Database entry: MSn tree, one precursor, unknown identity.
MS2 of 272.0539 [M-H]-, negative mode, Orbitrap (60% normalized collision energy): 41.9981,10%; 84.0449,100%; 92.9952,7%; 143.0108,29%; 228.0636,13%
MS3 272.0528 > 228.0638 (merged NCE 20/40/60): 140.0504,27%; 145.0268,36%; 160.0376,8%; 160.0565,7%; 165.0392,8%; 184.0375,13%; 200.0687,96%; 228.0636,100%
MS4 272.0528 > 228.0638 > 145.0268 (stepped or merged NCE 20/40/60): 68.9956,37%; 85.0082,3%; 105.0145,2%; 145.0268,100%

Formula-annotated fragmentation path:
C12H9F3NO3- -(CO2)-> C11H9F3NO- -(C4H5NO)-> C7H4F3-
FORMULA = C12H10F3NO3
NAME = 3-(2-oxopyrrolidin-1-yl)-5-(trifluoromethyl)benzoic acid
SMILES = O=C(O)c1cc(N2CCCC2=O)cc(C(F)(F)F)c1
